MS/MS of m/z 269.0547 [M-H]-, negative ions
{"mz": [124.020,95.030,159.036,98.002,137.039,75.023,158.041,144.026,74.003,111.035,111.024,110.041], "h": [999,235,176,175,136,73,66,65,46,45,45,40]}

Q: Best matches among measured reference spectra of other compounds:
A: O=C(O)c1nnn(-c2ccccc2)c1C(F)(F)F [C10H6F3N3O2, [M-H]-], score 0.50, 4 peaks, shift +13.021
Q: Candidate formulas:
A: C8H15ClN2O6 (+0.4 ppm), C13H13F2O2P (-0.5 ppm), C12H9F3N2O2 (+1.3 ppm), C7H12F2N4O3S (+8.0 ppm); 32 CHNOPSFCl formulas within 10 ppm
Q: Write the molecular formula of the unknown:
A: C12H9F3N2O2
Q: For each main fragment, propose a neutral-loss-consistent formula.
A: 159.036 C9H4FN2-, 158.041 C10H5FN-, 111.035 C5H4FN2-, 95.030 C6H4F-, 75.023 C6H3-
Q: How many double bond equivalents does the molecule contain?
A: 8
Q: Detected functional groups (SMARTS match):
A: carboxylic acid; benzene ring; pyrazole; aryl fluoride
Q: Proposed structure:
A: Cc1nn(-c2cccc(F)c2)c(C(F)F)c1C(=O)O
Q: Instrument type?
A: Bruker timsTOF Pro 2
Q: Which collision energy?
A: 60 eV
Q: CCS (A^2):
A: 156.1
